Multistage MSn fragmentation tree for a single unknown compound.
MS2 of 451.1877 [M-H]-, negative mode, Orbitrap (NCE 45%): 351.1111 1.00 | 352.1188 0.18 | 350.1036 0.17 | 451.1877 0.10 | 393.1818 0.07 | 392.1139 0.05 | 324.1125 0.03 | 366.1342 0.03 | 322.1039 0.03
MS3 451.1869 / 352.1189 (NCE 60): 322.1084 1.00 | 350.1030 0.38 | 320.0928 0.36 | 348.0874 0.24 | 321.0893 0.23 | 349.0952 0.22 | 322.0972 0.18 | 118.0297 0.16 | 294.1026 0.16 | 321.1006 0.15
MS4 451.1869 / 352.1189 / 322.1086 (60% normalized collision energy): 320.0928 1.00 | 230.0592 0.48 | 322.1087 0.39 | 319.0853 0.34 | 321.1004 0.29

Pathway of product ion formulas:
C26H23N6O2-, minus C5H9NO gives C21H14N5O-, minus CH2O gives C20H12N5-
What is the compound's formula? C26H24N6O2. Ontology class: Benzodiazines. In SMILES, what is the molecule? CC(C)NC(=O)COc1cccc(-c2nc(Nc3ccc4[nH]ncc4c3)c3ccccc3n2)c1.
